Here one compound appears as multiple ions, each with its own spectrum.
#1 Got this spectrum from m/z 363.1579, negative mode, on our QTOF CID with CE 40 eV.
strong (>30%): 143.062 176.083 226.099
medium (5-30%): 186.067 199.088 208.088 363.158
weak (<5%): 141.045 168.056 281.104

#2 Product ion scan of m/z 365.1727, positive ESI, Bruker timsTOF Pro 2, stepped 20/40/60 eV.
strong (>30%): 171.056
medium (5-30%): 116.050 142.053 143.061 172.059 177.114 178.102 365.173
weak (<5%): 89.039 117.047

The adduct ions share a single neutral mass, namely 364.1652 from 363.1579 as [M-H]-, 364.1654 from 365.1727 as [M+H]+.
Formula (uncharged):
C19H20N6O2
For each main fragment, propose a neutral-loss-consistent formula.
from the [M+H]+ precursor, 177.114 C9H13N4+, 171.056 C10H7N2O+, 143.061 C9H7N2+, 142.053 C9H6N2+, 116.050 C8H6N+
Output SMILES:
C(=O)(NC1CCC(=O)NC1c1ccnn1C)c1ccc(-n2cccn2)cc1
Name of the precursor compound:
N-[(2R,3R)-2-(1-methyl-1H-pyrazol-5-yl)-6-oxopiperidin-3-yl]-4-(1H-pyrazol-1-yl)benzamide
